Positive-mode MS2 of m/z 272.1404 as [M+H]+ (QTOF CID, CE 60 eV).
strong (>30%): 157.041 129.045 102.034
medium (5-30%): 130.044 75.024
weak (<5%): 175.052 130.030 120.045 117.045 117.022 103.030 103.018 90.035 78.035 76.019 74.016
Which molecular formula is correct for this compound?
C15H17N3O2
Inferred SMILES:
C12CCC(C1)CN2C(=O)c1cccc2[nH]c(CO)nc12
What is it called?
(4-{2-azabicyclo[2.2.1]heptane-2-carbonyl}-1H-1,3-benzodiazol-2-yl)methanol
